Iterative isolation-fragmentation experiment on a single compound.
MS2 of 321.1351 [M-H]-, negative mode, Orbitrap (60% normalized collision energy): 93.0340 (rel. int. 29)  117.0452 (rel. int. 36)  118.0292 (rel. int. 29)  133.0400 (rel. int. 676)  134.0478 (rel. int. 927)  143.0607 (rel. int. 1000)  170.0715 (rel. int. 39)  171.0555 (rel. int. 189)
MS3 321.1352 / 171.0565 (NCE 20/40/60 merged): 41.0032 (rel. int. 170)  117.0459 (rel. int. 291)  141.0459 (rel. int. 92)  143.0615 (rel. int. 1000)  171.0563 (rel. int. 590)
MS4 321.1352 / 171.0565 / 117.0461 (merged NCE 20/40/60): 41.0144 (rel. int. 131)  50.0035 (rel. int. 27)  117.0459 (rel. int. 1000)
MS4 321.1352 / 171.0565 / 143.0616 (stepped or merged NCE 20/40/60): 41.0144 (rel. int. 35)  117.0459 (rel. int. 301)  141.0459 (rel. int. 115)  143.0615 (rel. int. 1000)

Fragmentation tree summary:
C18H17N4O2-, minus C8H10N2O gives C10H7N2O-, minus C3H2O gives C7H5N2-
C18H17N4O2-, minus C8H10N2O gives C10H7N2O-, minus CO gives C9H7N2-
- Neutral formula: C18H18N4O2
- Enter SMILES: COc1ccc(C=NNC(=O)CCc2nc3ccccc3[nH]2)cc1
